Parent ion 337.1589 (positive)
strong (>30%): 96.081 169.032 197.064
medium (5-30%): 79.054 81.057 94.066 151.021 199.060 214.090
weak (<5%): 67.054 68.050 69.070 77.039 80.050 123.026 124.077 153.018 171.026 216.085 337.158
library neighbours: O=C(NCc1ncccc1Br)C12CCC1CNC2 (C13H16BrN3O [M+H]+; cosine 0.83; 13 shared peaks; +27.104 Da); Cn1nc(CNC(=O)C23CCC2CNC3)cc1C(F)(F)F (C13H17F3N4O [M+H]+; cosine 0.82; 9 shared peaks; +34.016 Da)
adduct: [M+H]+
neutral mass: 336.1508
formula: C17H24N2O3S
precursor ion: C17H25N2O3S+
fragments: 197.064 C10H13O2S+, 169.032 C8H9O2S+, 96.081 C6H10N+
smiles: CCS(=O)(=O)c1ccccc1CCNC(=O)C12CCC1CNC2
instrument: Bruker timsTOF Pro 2
collision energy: 40 eV
ccs: 174.4
